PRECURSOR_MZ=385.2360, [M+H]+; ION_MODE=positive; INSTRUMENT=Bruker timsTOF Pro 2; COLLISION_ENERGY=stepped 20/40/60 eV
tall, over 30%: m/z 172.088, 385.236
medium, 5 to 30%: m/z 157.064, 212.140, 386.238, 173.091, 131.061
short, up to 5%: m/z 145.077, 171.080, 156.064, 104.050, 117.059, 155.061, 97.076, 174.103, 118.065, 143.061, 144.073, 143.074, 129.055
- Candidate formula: C20H28N6O2
- Inferred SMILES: Cn1cc(CN2CCN(CC(=O)N3CCOCC3)CC2)c(-c2ccncc2)n1
